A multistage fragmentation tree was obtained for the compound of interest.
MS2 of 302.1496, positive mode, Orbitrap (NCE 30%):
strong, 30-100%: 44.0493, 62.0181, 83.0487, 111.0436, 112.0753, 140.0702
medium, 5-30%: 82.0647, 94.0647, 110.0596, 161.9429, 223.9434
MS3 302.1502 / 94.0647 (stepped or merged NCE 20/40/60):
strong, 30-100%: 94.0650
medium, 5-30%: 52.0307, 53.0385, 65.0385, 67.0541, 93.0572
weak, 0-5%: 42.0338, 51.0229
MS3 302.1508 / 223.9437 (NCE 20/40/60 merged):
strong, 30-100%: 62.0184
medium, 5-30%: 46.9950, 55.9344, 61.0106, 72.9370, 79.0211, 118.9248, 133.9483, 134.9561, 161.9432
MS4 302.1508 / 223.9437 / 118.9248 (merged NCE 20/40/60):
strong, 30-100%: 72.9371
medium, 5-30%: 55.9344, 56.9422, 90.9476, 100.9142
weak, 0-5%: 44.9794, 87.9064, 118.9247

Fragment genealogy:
C16H20N3O3+, minus C10H12N2O3 gives C6H8N+
ADDUCT	[M+H]+
FORMULA	C16H19N3O3
SMILES	CCOc1ccc(-c2noc(C34CNCC3COC4)n2)cc1
